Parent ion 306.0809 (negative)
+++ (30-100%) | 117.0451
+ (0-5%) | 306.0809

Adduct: [M-H]-
Candidate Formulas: C15H17NO4S (+1.1 ppm), C8H14F5N5S (-2.7 ppm), C16H13N5S (-3.2 ppm), C10H12F3N5O3 (-3.4 ppm), C17H19Cl2N (-4.2 ppm); 22 CHNOPSFCl formulas within 5 ppm
Formula: C16H13N5S
Smiles: c1ccc(Nc2nnc(Cn3cnc4ccccc43)s2)cc1
Instrument: Orbitrap ID-X
Collision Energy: NCE 15/20/60 merged
